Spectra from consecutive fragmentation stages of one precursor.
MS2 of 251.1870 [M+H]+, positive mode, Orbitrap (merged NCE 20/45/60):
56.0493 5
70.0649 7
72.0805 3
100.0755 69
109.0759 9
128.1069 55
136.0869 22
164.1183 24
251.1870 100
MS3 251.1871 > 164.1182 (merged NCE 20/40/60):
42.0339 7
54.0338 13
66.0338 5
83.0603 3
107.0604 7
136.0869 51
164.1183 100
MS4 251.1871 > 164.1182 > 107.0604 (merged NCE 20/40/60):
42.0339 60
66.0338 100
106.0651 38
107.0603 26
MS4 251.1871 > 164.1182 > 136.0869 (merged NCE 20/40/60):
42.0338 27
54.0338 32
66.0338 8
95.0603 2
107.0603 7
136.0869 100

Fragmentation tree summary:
C13H23N4O+ -(C4H9NO)-> C9H14N3+ -(C3H7N)-> C6H7N2+
C13H23N4O+ -(C4H9NO)-> C9H14N3+ -(C2H4)-> C7H10N3+
1. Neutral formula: C13H22N4O
2. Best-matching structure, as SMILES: Cc1cc(NCCCN2CCOCC2)nc(C)n1
